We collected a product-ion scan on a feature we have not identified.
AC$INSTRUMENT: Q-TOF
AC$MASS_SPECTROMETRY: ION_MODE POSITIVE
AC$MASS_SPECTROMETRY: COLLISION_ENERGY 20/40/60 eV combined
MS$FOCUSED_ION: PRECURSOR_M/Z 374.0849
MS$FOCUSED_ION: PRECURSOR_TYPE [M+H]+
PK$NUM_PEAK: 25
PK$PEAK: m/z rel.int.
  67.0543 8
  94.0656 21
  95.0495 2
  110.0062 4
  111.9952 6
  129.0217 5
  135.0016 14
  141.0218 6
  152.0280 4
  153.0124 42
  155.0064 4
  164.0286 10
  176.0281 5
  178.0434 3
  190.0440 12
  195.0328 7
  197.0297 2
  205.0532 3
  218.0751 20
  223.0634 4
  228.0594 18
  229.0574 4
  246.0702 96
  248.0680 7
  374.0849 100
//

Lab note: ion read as [M+H]+, so M = 374.0849 - 1.0073 = 373.0776 Da.
Taking C17H16ClN5OS from the 139 candidates at 10 ppm (+3.3 ppm error, RDBE 12).
Sub-formulas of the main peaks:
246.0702 C12H12N3OS+, loss of C5H5ClN2
228.0594 C12H10N3S+, loss of C5H7ClN2O
218.0751 C11H12N3S+, loss of C6H5ClN2O
190.0440 C9H8N3S+, loss of C8H9ClN2O
164.0286 C7H6N3S+, loss of C10H11ClN2O
135.0016 C6H3N2S+, loss of C11H14ClN3O
94.0656 C6H8N+, loss of C11H9ClN4OS
Annotation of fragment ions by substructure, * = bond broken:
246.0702 *C(=O)C1CCCN(c2ncnc3sccc23)C1
218.0751 *C1CCCN(c2ncnc3sccc23)C1
135.0016 *c1ncnc2sccc12
Output: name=N-(5-chloropyridin-2-yl)-1-{thieno[2,3-d]pyrimidin-4-yl}piperidine-3-carboxamide; formula=C17H16ClN5OS; smiles=O=C(Nc1ccc(Cl)cn1)C1CCCN(c2ncnc3sccc23)C1
